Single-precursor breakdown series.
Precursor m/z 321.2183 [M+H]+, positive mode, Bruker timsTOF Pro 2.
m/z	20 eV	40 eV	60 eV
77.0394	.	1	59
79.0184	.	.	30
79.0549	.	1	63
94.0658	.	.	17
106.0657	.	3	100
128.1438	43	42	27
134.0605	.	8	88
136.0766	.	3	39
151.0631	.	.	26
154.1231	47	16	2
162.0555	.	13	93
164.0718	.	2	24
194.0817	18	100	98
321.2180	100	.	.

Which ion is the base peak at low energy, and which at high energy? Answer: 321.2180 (C18H29N2O3+) and 106.0657 (C7H8N+), respectively.
Q: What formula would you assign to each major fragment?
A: 194.0817 C10H12NO3+; 164.0718 C9H10NO2+; 162.0555 C9H8NO2+; 154.1231 C9H16NO+; 151.0631 C8H9NO2+; 136.0766 C8H10NO+; 134.0605 C8H8NO+; 128.1438 C8H18N+
Q: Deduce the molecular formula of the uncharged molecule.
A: C18H28N2O3
Q: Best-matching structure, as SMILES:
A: CCc1[nH]c(C(=O)N2CC(C)CCCC2C)c(C)c1C(=O)OC
Q: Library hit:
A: methyl 5-(2,6-dimethylazepane-1-carbonyl)-2-ethyl-4-methyl-1H-pyrrole-3-carboxylate
